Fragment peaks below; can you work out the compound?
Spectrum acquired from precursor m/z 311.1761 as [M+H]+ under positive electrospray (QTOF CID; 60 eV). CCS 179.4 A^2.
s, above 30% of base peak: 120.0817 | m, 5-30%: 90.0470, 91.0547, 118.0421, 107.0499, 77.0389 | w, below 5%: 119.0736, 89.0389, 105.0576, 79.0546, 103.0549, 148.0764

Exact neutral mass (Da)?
310.1681
What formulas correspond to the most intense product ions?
120.0817 C8H10N+; 91.0547 C7H7+; 90.0470 C7H6+
Identify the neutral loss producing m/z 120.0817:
C11H13NO2
Which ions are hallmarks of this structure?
91.0547 = benzyl/tropylium; 77.0389 = phenyl
Which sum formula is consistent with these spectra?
C19H22N2O2
Resolved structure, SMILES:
CNC(=O)c1ccc(CN2CCOCC2c2ccccc2)cc1
